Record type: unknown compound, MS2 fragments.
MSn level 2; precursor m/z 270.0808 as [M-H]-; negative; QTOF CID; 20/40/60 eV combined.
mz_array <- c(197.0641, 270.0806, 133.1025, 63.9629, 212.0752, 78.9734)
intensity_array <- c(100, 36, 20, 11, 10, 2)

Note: [M-H]- assumed; M = 270.0808 + 1.0073 = 271.0881 Da.
With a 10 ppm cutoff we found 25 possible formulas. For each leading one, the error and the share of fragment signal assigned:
C10H11F2N5O2 0.0 ppm, 77%
C12H17NO4S +0.9 ppm, 100%
C7H18ClN5O2S +4.1 ppm, 86%
C13H10FN5O +4.2 ppm, 77%
C10H16F3NO2S +9.9 ppm, 100%
Candidate C12H17NO4S preferred (+0.9 ppm, RDBE 5); candidates such as C10H16F3NO2S achieve the same coverage only with more heteroatom kinds.
Given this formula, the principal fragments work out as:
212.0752 C10H14NO2S-, loss of C2H2O2
197.0641 C10H13O2S-, loss of C2H3NO2
133.1025 C10H13-, loss of C2H3NO4S
63.9629 O2S-, loss of C12H16NO2
Substructure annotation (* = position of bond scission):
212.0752 *NS(=O)(=O)c1c(C)c(C)cc(C)c1C
197.0641 *S(=O)(=O)c1c(C)c(C)cc(C)c1C
133.1025 *c1c(C)c(C)cc(C)c1C
Structure: Cc1cc(C)c(C)c(S(=O)(=O)NCC(=O)O)c1C (C12H17NO4S).
